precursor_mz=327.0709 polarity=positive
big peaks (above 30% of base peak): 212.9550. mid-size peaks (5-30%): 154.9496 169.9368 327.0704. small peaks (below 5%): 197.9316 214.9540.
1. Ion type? [M+H]+
2. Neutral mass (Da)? 326.0630
3. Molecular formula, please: C14H19BrN2O2
4. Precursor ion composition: C14H20BrN2O2+
5. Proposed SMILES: CNC1CCN(C(=O)c2ccc(Br)cc2OC)CC1
6. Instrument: Bruker timsTOF Pro 2
7. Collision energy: 20/40/60 eV combined
8. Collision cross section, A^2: 166.5
